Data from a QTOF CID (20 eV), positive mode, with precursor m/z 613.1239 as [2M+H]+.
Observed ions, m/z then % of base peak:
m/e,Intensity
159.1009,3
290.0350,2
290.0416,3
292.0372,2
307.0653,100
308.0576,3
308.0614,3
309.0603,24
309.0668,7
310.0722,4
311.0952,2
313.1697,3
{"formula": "C15H12ClFN2O2", "smiles": "NC(=O)c1cccc(NC(=O)Cc2c(F)cccc2Cl)c1"}
